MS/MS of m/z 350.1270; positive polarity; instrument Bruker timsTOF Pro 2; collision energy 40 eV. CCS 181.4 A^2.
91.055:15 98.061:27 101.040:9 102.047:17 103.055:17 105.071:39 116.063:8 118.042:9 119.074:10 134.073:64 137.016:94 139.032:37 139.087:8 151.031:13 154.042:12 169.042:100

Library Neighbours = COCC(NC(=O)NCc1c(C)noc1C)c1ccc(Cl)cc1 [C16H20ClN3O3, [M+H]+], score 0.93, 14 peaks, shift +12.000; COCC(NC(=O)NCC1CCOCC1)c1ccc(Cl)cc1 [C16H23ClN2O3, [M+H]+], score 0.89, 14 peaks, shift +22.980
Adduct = [M+H]+
Candidate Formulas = C17H20ClN3O3 (+1.2 ppm), C11H21F2NO9 (+3.7 ppm), C13H26Cl2FNO4 (-7.4 ppm); 80 CHNOPSFCl formulas within 10 ppm
Formula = C17H20ClN3O3
Fragments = 169.042 C9H10ClO+, 151.031 C9H8Cl+, 139.032 C8H8Cl+, 137.016 C8H6Cl+, 105.071 C8H9+, 103.055 C8H7+, 102.047 C8H6+, 91.055 C7H7+
Smiles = c1(C2CC2)onc(C)c1NC(=O)NC(COC)c1ccc(Cl)cc1
